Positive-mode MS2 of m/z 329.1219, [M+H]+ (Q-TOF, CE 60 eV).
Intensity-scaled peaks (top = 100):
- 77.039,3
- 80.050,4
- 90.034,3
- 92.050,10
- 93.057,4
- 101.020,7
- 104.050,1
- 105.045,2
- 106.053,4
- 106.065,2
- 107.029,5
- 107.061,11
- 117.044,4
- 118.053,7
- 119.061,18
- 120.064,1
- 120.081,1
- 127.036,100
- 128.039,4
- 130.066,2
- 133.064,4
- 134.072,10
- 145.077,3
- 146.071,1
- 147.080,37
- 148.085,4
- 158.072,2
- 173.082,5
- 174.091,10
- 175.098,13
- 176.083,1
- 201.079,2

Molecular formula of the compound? C17H14F2N4O
Output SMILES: Cc1nc(-c2cccc(NC(=O)Cc3cc(F)ccc3F)c2)n[nH]1
Proper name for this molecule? 2-(2,5-difluorophenyl)-N-[3-(5-methyl-1H-1,2,4-triazol-3-yl)phenyl]acetamide
